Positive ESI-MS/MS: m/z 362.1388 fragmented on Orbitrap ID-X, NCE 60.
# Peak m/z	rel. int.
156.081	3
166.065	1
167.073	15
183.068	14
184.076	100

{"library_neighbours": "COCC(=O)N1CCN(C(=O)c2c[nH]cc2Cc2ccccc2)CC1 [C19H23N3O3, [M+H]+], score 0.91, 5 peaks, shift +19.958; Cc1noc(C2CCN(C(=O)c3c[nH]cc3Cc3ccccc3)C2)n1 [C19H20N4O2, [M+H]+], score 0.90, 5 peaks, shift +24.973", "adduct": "[M+H]+", "candidate_formulas": "C22H19NO4 (+0.3 ppm), C11H24FN3O7S (-1.0 ppm), C12H17F2N7O4 (+1.4 ppm), C17H20ClN5O2 (+2.7 ppm); 42 CHNOPSFCl formulas within 5 ppm", "formula": "C22H19NO4", "fragments": "184.076 C12H10NO+; 183.068 C12H9NO+; 167.073 C12H9N+", "class": "Diphenylmethanes", "smiles": "CC(=O)Oc1ccc(C(c2ccc(OC(C)=O)cc2)c2ccccn2)cc1", "name": "bisacodyl"}
